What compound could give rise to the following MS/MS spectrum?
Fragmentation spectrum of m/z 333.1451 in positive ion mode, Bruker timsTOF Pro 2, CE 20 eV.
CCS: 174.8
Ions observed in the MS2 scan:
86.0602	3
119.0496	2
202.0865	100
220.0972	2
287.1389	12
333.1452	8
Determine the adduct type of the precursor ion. [M+H]+. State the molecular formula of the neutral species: C17H20N2O5. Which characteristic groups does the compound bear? carboxylic acid; amide; lactam; benzene ring; morpholine. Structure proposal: O=C(O)C1COCCN1C(=O)c1cccc(CN2CCCC2=O)c1.
